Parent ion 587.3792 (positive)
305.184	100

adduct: [2M+Na]+
formula: C15H26N2O3
fragments: 305.184 C15H26N2NaO3+
instrument: Bruker timsTOF Pro 2
collision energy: 40 eV
ccs: 239.8
